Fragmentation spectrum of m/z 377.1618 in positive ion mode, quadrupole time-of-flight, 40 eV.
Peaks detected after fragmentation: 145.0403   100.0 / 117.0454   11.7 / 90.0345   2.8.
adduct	[M+H]+
neutral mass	376.1535
formula	C21H20N4O3
fragments	145.0403 C8H5N2O+; 117.0454 C7H5N2+
rdbe	14
smiles	O=C1COCC(CC2CN(C(=O)c3ccc4[nH]ncc4c3)c3ccccc32)N1
